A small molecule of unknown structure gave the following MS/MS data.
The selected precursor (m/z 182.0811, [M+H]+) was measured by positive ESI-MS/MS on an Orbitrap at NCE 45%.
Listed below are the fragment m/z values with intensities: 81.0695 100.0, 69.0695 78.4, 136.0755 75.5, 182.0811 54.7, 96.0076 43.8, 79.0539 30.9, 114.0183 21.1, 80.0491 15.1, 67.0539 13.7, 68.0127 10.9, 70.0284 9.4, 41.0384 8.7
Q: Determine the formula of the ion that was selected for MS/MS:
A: C9H12NO3+
Q: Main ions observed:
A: 136.0755 C8H10NO+, 114.0183 C4H4NO3+, 96.0076 C4H2NO2+, 80.0491 C5H6N+, 69.0695 C5H9+
Q: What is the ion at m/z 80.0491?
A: C5H6N+
Q: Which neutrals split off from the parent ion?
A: CH2O2 (formic acid (or H2O + CO)) to 136.0755
Q: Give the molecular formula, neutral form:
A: C9H11NO3
Q: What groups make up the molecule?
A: carboxylic acid
Q: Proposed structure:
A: O=C(O)c1coc(C2CCCC2)n1
